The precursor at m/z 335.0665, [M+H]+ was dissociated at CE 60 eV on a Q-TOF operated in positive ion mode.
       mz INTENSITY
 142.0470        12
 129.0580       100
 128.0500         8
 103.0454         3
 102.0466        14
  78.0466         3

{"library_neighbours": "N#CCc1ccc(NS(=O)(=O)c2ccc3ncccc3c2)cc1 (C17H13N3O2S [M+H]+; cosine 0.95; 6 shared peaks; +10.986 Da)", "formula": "C16H12F2N2O2S", "rdbe": "11", "smiles": "CN(c1cc(F)ccc1F)S(=O)(=O)c1ccc2ncccc2c1"}
